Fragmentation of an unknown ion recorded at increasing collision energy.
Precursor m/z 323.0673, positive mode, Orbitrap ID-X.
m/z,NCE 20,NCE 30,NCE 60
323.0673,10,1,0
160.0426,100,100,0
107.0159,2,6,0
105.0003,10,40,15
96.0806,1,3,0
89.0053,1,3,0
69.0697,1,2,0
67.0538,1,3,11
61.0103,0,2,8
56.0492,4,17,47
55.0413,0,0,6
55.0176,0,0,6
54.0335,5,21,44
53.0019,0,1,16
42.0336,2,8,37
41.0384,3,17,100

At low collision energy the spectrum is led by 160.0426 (C6H10NO2S+); at high energy, 41.0384 (C3H5+) takes over.
adduct	[M+H]+
fragments	160.0426 C6H10NO2S+, 105.0003 C3H5O2S+, 56.0492 C3H6N+, 54.0335 C3H4N+, 53.0019 C3HO+, 42.0336 C2H4N+, 41.0384 C3H5+
formula	C12H13F3N2O3S
smiles	O=S(=O)(C1CC1)N1CC(Oc2ccnc(C(F)(F)F)c2)C1
